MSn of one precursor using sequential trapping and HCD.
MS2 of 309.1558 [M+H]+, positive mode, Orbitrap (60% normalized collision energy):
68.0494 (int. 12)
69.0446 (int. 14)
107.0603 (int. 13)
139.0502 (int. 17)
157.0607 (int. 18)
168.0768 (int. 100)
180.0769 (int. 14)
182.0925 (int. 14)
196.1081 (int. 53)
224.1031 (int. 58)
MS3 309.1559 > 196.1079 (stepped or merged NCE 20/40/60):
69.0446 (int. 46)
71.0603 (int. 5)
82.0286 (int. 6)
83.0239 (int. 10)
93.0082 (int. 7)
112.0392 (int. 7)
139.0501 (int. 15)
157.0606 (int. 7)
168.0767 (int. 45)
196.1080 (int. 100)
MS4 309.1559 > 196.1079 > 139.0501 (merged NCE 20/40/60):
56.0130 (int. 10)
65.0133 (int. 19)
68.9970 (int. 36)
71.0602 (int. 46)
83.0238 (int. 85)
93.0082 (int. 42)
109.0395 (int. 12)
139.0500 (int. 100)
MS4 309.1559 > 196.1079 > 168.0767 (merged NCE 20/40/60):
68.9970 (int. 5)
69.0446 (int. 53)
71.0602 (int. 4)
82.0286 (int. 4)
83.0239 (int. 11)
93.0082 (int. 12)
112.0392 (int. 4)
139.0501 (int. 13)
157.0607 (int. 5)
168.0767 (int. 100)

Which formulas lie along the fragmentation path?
C14H21N4O4+ -(C5H7NO2)-> C9H14N3O2+ -(C3H7N)-> C6H7N2O2+
C14H21N4O4+ -(C5H7NO2)-> C9H14N3O2+ -(C2H4)-> C7H10N3O2+
FORMULA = C14H20N4O4
SMILES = COc1cc(OC)nc(N2CCOC(C(=O)NC3CC3)C2)n1
NAME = N-cyclopropyl-4-(4,6-dimethoxypyrimidin-2-yl)morpholine-2-carboxamide
